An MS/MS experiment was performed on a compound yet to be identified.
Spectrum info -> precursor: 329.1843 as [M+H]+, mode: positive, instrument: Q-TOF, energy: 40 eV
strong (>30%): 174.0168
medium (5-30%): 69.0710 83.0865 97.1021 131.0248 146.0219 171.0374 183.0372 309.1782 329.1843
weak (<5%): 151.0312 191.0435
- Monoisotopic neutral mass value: 328.1762
- Any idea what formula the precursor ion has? C17H24F3N2O+
- Formula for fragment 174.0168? C7H3F3NO+
- Chemical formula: C17H23F3N2O
- From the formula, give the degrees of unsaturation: 6
- Which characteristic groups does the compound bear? amide, pyridine, trifluoromethyl
- Structure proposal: CCC1(CC)CCCN(C(=O)c2cnccc2C(F)(F)F)CC1
